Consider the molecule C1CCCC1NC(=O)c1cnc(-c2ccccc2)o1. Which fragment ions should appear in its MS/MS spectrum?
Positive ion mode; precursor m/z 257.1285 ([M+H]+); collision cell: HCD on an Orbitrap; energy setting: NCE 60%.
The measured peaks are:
msms = [(91.054, 100), (146.060, 53, "C9H8NO+"), (105.033, 45), (116.049, 40, "C8H6N+"), (86.023, 29), (95.049, 13, "C6H7O+")]
